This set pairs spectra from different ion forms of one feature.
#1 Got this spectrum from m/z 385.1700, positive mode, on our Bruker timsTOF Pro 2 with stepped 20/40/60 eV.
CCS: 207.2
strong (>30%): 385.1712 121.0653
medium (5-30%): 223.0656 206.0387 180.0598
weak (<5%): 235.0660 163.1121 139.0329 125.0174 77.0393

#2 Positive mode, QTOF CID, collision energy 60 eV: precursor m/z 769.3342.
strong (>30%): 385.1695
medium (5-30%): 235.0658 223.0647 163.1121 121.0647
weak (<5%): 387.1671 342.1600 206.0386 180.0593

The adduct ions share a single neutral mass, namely 384.1627 from 385.1700 as [M+H]+; 384.1635 from 769.3342 as [2M+H]+.
What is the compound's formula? C20H24N4O2S
Note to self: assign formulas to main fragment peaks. from the [2M+H]+ precursor, 385.1695 C20H25N4O2S+, 235.0658 C10H11N4OS+, 223.0647 C9H11N4OS+, 163.1121 C11H15O+, 121.0647 C8H9O+
Compound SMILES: CCCOc1ccc(CNC(=O)c2sc(-c3cnn(C)c3)nc2C)c(C)c1
Identity: 4-methyl-2-(1-methyl-1H-pyrazol-4-yl)-N-[(2-methyl-4-propoxyphenyl)methyl]-1,3-thiazole-5-carboxamide
